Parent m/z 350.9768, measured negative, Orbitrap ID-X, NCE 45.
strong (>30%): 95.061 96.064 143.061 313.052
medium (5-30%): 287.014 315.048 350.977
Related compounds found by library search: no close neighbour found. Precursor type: [M-H]-. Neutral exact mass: 351.9840. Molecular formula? C15H10Cl2N2O2S. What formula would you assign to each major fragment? 143.061 C9H7N2-.
